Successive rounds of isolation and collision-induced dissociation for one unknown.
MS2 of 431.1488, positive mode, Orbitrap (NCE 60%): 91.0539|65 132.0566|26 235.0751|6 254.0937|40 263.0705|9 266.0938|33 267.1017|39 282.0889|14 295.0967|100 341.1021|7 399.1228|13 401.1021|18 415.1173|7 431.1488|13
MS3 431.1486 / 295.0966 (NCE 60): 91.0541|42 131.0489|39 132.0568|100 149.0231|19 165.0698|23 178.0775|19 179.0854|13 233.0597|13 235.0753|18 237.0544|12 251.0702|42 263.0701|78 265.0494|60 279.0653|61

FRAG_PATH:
C26H23O6+, minus C8H8O2 gives C18H15O4+
Determine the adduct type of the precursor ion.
[M+H]+
What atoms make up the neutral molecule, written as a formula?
C26H22O6
Deduced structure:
COc1ccccc1-c1c(C)oc2cc(OCC(=O)OCc3ccccc3)ccc2c1=O
